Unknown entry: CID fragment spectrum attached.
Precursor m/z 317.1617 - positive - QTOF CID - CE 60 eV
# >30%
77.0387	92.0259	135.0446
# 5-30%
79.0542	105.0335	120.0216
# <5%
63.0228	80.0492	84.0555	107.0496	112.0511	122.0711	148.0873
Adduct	[M+H]+
Neutral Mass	316.1535
Precursor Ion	C16H21N4O3+
Fragments	135.0446 C8H7O2+, 92.0259 C4H2N3+, 77.0387 C6H5+
Diagnostic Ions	135.0446 = methylenedioxybenzyl or methoxybenzoyl, 105.0335 = benzoyl, 77.0387 = phenyl
Formula	C16H20N4O3
Rdbe	9
Groups	amide, methoxy, benzene ring
Smiles	COc1ccccc1C(=O)NCC1CCC(c2nc(C)n[nH]2)O1
